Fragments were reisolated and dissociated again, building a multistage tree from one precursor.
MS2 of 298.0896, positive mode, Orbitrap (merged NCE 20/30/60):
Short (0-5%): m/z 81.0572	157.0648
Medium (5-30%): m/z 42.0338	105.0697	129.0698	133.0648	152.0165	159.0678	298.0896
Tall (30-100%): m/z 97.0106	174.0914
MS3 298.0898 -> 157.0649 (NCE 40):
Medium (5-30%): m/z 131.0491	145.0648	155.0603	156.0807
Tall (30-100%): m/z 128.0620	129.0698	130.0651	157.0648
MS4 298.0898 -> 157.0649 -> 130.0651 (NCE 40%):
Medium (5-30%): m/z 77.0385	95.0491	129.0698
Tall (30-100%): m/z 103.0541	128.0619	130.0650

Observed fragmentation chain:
C17H16NO2S+ -(C6H7NOS)-> C11H9O+
Adduct	[M+H-H2O]+
Formula	C17H17NO3S
Smiles	CC(O)(CNC(=O)Cc1ccsc1)c1cc2ccccc2o1
